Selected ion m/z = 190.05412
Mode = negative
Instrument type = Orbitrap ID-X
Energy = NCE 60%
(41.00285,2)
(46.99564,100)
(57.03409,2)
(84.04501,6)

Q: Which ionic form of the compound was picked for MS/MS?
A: [M-H]-
Q: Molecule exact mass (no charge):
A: 191.0616
Q: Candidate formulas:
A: C7H13NO3S (-1.1 ppm), C5H7F2N5O (-2.5 ppm), C8H6FN5 (+3.5 ppm)
Q: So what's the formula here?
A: C7H13NO3S
Q: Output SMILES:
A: C(=O)(O)C(CCSC)NC(C)=O
Q: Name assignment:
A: N-Acetyl-L-methionine
